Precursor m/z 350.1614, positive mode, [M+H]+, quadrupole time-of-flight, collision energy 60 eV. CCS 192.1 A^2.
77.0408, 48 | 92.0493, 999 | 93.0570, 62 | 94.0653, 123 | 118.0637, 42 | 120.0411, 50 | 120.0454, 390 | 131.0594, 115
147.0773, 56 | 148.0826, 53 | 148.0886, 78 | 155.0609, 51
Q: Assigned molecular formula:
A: C19H19N5O2
Q: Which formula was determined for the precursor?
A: C19H20N5O2+
Q: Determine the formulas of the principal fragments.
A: 120.0454 C7H6NO+, 94.0653 C6H8N+, 92.0493 C6H6N+
Q: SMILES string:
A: c1(NC(C)=O)cc(C)nn1-c1ccc(NC(=O)c2cccnc2C)cc1
